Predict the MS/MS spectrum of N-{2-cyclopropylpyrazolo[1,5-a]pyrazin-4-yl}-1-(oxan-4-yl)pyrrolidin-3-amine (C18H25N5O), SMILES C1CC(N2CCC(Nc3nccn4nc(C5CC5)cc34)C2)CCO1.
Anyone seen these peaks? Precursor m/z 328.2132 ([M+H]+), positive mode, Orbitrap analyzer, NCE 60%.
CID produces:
high [over 30%] at m/z 70.0648 [C4H8N+]; 199.0978 [C11H11N4+].
mid [5 to 30%] at m/z 55.0540 [C4H7+]; 57.0696 [C4H9+]; 67.0539 [C5H7+]; 82.0648 [C5H8N+]; 84.0805 [C5H10N+]; 110.0962 [C7H12N+]; 213.1136 [C12H13N4+]; 215.1293 [C12H15N4+]; 227.1293 [C13H15N4+]; 244.1558 [C13H18N5+].
